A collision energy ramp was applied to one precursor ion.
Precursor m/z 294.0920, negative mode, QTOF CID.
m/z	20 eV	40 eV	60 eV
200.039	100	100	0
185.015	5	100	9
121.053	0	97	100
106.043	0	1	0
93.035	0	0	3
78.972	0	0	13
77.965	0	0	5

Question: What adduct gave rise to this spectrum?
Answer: [M-H]-
Question: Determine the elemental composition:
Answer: C13H17N3O3S
Question: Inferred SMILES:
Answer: COc1ccc(S(=O)(=O)NC(C)c2cc[nH]n2)c(C)c1
